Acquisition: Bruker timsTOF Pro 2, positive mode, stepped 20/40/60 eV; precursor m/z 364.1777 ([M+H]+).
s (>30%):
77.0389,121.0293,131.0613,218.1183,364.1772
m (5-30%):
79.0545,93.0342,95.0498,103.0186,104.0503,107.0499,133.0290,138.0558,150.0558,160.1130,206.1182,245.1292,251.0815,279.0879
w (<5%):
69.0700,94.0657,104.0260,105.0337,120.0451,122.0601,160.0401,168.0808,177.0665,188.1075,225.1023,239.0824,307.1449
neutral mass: 363.1695
precursor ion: C20H22N5O2+
formula: C20H21N5O2
groups: amide; benzene ring
name: N-cyclopentyl-4-[(1-phenyl-1H-1,2,3,4-tetrazol-5-yl)methoxy]benzamide
smiles: O=C(NC1CCCC1)c1ccc(OCc2nnnn2-c2ccccc2)cc1
